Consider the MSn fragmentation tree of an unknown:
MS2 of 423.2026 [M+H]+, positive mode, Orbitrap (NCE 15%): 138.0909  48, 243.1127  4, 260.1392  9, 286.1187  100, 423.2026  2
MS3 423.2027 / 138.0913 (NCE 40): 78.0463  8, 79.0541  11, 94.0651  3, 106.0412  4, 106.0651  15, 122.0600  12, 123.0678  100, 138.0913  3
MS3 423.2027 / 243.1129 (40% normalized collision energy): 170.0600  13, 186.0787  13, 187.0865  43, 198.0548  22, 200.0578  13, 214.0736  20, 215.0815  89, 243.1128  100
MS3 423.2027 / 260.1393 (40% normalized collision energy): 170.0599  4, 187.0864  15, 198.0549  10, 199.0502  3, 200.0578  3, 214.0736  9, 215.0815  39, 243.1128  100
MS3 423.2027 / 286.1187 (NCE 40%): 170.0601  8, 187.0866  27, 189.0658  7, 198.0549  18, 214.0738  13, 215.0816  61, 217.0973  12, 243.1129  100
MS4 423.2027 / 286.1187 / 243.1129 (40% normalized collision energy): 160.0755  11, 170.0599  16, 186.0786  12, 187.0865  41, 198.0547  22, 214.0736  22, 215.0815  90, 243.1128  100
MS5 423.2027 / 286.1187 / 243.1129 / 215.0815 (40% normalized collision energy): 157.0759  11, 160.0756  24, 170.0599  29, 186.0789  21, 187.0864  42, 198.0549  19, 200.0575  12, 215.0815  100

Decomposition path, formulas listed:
C23H27N4O4+, minus C15H15N3O3 gives C8H12NO+
C23H27N4O4+, minus C9H12N2O2 gives C14H15N2O2+
C23H27N4O4+, minus C9H9NO2 gives C14H18N3O2+
C23H27N4O4+, minus C8H11NO gives C15H16N3O3+, minus CHNO gives C14H15N2O2+, minus C2H4 gives C12H11N2O2+
Neutral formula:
C23H26N4O4
In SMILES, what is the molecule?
CCOc1ccc(-c2ccc(=O)n(CCNC(=O)Nc3cc(C)ccc3OC)n2)cc1
